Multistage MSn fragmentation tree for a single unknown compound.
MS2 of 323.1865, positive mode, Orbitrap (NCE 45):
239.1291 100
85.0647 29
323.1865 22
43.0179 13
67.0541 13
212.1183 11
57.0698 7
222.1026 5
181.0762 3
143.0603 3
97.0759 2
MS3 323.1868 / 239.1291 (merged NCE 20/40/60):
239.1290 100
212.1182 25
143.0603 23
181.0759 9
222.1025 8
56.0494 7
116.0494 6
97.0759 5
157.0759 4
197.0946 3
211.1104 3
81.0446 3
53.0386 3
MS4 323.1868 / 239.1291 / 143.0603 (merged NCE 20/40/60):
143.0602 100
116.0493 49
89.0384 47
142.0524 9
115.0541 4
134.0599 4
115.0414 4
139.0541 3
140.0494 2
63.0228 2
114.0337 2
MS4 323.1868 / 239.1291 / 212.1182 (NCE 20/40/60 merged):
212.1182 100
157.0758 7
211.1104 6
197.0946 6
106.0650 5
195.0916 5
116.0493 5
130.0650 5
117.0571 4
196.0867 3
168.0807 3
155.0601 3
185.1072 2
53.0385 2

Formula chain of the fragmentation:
C19H23N4O+, minus C5H8O gives C14H15N4+, minus CHN gives C13H14N3+
ADDUCT	[M+H]+
FORMULA	C19H22N4O
SMILES	Cc1nc2c(-c3ccccc3)cnn2c(NCC2CCCO2)c1C
